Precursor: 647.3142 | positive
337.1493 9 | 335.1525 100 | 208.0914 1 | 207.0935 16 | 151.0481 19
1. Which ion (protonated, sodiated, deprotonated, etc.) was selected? [2M+Na]+
2. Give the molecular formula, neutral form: C14H24N4O2S
3. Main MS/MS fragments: 207.0935 C9H16N2NaS+; 151.0481 C5H8N2NaO2+
4. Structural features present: amide, urea, thiazole
5. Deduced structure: CC(=O)NCCNC(=O)NCCc1nc(C(C)(C)C)cs1
6. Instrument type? Bruker timsTOF Pro 2
7. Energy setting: 40 eV
8. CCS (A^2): 261.6
